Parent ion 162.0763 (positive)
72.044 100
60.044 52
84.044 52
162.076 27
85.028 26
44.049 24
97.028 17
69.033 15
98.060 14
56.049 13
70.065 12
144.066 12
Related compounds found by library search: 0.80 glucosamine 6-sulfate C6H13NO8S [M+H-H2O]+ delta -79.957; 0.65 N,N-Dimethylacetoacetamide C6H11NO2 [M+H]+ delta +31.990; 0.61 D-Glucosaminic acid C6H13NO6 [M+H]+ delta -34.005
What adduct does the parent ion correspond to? [M+H-H2O]+
exact_mass_neutral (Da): 179.0794
Formulas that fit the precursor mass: C6H13NO5 (+1.2 ppm), C7H17NS2 (-3.6 ppm)
Determine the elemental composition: C6H13NO5
MS2 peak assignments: 84.044 C4H6NO+, 72.044 C3H6NO+, 60.044 C2H6NO+
Rings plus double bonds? 1
Class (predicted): Carbohydrates and carbohydrate conjugates
Origin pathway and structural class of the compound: Carbohydrates > Aminosugars and aminoglycosides
Which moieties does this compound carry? aldehyde, alcohol, primary amine
Candidate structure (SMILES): NC(C=O)C(O)C(O)C(O)CO
Natural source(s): Escherichia coli
Which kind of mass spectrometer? Orbitrap ID-X
Which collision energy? NCE 30
